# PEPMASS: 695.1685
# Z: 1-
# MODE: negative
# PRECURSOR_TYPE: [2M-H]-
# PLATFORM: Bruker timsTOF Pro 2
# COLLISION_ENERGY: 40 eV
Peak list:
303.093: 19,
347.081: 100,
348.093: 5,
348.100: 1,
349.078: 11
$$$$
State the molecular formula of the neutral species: C17H17ClN2O4.
